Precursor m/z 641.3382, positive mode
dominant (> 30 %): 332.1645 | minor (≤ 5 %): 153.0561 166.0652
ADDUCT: [2M+Na]+
FORMULA: C17H24FNO3
SMILES: O(CC(=O)N1CC(F)CC1CO)c1ccccc1C(C)(C)C
NAME: 2-(2-tert-butylphenoxy)-1-[(2S,4S)-4-fluoro-2-(hydroxymethyl)pyrrolidin-1-yl]ethan-1-one
INSTRUMENT: Bruker timsTOF Pro 2
COLLISION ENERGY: 60 eV
CCS: 245.4
